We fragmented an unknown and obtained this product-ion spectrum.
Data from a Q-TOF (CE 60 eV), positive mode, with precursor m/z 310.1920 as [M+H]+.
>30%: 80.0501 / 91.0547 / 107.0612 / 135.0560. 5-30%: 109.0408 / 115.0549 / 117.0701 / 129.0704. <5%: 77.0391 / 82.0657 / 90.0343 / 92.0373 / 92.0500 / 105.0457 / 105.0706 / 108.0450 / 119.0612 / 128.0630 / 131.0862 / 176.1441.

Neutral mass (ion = [M+H]+): 310.1920 - 1.0073 = 309.1847 Da.
Formula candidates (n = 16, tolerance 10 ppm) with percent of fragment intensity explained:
C16H24FN3O2 -1.7 ppm, 100%
C19H23N3O +2.0 ppm, 100%
C17H28NO2P -3.4 ppm, 70%
C12H20FN9 +7.0 ppm, 84%
C16H27N3OS -8.9 ppm, 100%
Equal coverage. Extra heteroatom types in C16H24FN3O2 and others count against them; C19H23N3O stands (+2.0 ppm, RDBE 10).
Major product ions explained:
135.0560 C7H7N2O+, loss of C12H17N
109.0408 C5H5N2O+, loss of C14H19N
107.0612 C6H7N2+, loss of C13H17NO
91.0547 C7H7+, loss of C12H17N3O; benzyl/tropylium
80.0501 C5H6N+, loss of C14H18N2O
Hence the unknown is O=C(c1c[nH]nc1C1CC1)N1CCC(Cc2ccccc2)CC1, corresponding to C19H23N3O.
